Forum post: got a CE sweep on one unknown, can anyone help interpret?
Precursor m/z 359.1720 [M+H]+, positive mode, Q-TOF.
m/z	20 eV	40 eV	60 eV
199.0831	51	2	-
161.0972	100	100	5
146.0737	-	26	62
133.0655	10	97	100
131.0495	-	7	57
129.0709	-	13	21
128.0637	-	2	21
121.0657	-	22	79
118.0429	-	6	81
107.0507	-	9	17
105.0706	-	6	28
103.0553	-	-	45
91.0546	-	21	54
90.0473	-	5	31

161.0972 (C11H13O+) rules the low-energy spectrum, and 133.0655 (C9H9O+) rules the high-energy one.
Annotate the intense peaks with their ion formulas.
199.0831 C7H11N4O3+; 161.0972 C11H13O+; 133.0655 C9H9O+; 131.0495 C9H7O+; 129.0709 C10H9+; 128.0637 C10H8+; 121.0657 C8H9O+; 118.0429 C6H4N3+
Molecular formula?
C18H22N4O4
Enter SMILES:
COc1cccc(C2(NC(=O)c3cn(C4COCC4O)nn3)CCC2)c1
